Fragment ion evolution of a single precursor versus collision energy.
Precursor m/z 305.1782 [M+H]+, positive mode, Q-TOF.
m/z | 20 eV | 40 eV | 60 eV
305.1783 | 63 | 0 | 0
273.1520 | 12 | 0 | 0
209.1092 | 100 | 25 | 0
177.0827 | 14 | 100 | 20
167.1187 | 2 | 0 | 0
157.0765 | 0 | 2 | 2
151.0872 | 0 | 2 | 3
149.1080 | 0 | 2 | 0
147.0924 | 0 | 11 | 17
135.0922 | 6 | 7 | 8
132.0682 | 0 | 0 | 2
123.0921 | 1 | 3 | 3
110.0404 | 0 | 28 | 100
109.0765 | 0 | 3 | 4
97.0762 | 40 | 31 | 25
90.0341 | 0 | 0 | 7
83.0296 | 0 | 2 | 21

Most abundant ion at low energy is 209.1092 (C11H14FN2O+); at high energy it is 110.0404 (C6H5FN+).
Fragments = 273.1520 C15H18FN4+; 209.1092 C11H14FN2O+; 177.0827 C10H10FN2+; 110.0404 C6H5FN+; 97.0762 C5H9N2+
Formula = C16H21FN4O
Smiles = c1(C)nc(C2CC(OC)CN2Cc2ccncc2F)[nH]c1C
Name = 4-{[(2S,4R)-2-(4,5-dimethyl-1H-imidazol-2-yl)-4-methoxypyrrolidin-1-yl]methyl}-3-fluoropyridine
